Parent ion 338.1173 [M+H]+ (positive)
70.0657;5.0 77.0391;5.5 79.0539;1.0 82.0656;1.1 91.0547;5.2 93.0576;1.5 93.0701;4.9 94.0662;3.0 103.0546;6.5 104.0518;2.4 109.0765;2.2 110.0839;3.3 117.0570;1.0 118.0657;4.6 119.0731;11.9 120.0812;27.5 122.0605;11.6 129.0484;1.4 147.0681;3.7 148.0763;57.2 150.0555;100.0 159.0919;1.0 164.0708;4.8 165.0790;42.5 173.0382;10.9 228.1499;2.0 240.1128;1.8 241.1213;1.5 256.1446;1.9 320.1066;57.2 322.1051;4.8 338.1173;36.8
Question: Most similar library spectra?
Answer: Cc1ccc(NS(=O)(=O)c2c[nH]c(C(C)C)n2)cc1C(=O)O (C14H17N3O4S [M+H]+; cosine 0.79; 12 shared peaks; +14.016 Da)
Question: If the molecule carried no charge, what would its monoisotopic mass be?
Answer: 337.1096
Question: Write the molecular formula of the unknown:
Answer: C15H19N3O4S
Question: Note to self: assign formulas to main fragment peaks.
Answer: 320.1066 C15H18N3O3S+; 150.0555 C8H8NO2+; 148.0763 C9H10NO+
Question: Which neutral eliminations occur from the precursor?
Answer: H2O (water) to 320.1066
Question: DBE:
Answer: 8
Question: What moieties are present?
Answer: carboxylic acid; aniline nitrogen; sulfonamide; benzene ring; imidazole
Question: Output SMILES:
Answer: C(=O)(O)c1ccc(CC)c(NS(=O)(=O)c2c[nH]c(C(C)C)n2)c1
Question: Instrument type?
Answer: Bruker timsTOF Pro 2
Question: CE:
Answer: stepped 20/40/60 eV
Question: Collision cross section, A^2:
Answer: 176.1
